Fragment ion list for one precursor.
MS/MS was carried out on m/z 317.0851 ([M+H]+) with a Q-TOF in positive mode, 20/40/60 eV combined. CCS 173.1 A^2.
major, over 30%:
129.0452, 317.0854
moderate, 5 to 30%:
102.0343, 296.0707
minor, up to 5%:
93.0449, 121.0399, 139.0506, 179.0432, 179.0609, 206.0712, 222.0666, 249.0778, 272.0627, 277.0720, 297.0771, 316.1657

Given [M+H]+, one obtains M = 317.0851 - 1.0073 = 316.0778 Da.
Accurate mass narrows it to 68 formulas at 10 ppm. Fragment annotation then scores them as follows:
C16H14FN2O2P +0.4 ppm, 94%
C12H11F3N4O3 -1.6 ppm, 87%
C15H10F2N4O2 +2.0 ppm, 94%
C10H11ClF2N8 +4.7 ppm, 91%
Fragment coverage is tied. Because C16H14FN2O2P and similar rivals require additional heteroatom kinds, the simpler C15H10F2N4O2 is chosen (+2.0 ppm; RDBE 12).
Main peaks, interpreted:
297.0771 C15H10FN4O2+, loss of hydrogen fluoride (FH)
296.0707 C15H9FN4O2+, loss of FH2
139.0506 C6H7N2O2+, loss of C9H4F2N2
129.0452 C8H5N2+, loss of C7H6F2N2O2
93.0449 C5H5N2+, loss of C10H6F2N2O2
Fragment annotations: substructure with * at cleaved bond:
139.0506 *Oc1cncc(C(N)=O)c1
129.0452 *c1nc(*)c2ccccc2n1
The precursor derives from 5-{[2-(difluoromethyl)quinazolin-4-yl]oxy}pyridine-3-carboxamide (C15H10F2N4O2), SMILES NC(=O)c1cncc(Oc2nc(C(F)F)nc3ccccc23)c1.
